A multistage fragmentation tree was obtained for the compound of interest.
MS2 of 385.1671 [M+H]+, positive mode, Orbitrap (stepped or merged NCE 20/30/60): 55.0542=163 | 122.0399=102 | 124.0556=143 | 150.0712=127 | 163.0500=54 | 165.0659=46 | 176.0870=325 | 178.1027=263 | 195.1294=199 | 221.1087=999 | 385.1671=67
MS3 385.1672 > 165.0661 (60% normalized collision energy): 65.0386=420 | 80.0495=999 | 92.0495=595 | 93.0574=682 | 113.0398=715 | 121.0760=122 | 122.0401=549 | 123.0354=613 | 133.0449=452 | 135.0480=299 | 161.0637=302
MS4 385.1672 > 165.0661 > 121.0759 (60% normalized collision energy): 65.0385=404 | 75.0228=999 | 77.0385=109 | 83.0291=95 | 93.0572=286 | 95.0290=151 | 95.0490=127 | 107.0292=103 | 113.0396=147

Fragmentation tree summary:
C20H22FN4O3+ -(C12H13FN2O)-> C8H9N2O2+ -(CO2)-> C7H9N2+
{"formula": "C20H21FN4O3", "smiles": "Cn1c(=O)oc2cc(NC(=O)NCC3CCN(c4ccc(F)cc4)C3)ccc21"}
